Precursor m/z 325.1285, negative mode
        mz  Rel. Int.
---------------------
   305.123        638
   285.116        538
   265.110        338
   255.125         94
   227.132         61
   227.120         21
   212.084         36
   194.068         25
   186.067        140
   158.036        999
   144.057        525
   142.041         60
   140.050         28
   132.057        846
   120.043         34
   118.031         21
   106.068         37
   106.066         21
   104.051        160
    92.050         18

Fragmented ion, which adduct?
[M-H]-
Neutral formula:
C15H17F3N4O
Assign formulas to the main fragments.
305.123 C15H15F2N4O-, 285.116 C15H14FN4O-, 265.110 C15H13N4O-, 255.125 C14H15N4O-, 186.067 C10H8N3O-, 158.036 C8H4N3O-, 144.057 C8H6N3-, 132.057 C7H6N3-
What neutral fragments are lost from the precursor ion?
FH (hydrogen fluoride) to 305.123
Canonical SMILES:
O=C(Nc1ccc2c[nH]nc2c1)C1CCCN(CC(F)(F)F)C1
Instrument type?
Bruker timsTOF Pro 2
CE:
40 eV
Collision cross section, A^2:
176.7
